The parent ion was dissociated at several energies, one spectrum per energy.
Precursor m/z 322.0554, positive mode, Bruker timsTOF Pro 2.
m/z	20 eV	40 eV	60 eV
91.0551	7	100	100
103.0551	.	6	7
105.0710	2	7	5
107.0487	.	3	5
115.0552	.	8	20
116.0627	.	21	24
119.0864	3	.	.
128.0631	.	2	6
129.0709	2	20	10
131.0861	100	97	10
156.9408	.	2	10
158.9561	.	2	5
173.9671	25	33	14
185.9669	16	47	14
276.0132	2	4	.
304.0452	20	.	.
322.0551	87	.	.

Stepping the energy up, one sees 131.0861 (C10H11+) lose its lead to 91.0551 (C7H7+).
1. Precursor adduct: [M+H]+
2. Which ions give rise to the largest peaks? 304.0452 C14H15BrN3+, 185.9669 C5H5BrN3+, 173.9671 C4H5BrN3+, 156.9408 C4H2BrN2+, 131.0861 C10H11+, 129.0709 C10H9+, 116.0627 C9H8+, 115.0552 C9H7+
3. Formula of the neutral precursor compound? C14H16BrN3O
4. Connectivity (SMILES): OCCC(CNc1ncc(Br)cn1)c1ccccc1
